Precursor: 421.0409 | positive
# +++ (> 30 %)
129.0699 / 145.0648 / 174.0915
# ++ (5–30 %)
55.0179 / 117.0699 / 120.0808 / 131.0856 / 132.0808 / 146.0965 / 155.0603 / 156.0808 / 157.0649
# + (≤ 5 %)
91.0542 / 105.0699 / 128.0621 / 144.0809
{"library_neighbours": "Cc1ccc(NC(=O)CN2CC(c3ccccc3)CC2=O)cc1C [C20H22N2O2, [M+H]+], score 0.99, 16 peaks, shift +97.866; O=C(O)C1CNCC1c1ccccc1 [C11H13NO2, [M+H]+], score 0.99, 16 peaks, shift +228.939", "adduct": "[M+H]+", "formula": "C18H17IN2O2", "smiles": "O=C(CN1CC(c2ccccc2)CC1=O)Nc1ccccc1I", "instrument": "Orbitrap ID-X", "collision_energy": "60% (normalized)"}
